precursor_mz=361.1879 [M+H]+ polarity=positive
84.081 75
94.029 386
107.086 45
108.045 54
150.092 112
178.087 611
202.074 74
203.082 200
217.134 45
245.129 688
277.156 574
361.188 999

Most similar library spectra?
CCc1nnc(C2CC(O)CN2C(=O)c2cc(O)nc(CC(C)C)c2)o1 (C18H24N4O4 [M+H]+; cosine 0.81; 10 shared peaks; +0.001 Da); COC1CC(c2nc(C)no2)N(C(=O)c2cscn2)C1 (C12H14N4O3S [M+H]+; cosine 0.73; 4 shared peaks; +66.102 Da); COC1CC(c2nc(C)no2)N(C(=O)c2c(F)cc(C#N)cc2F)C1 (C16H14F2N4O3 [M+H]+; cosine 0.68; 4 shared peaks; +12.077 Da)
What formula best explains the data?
C18H24N4O4
Ion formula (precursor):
C18H25N4O4+
Write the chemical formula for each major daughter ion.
277.156 C15H21N2O3+; 245.129 C14H17N2O2+; 203.082 C11H11N2O2+; 202.074 C11H10N2O2+; 178.087 C10H12NO2+; 150.092 C9H12NO+; 94.029 C5H4NO+; 84.081 C5H10N+
Assigned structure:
COC1CC(c2nnc(C)o2)N(C(=O)c2cc(O)nc(CC(C)C)c2)C1
Which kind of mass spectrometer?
Bruker timsTOF Pro 2
Energy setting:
20/40/60 eV combined
Collision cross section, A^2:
190.2
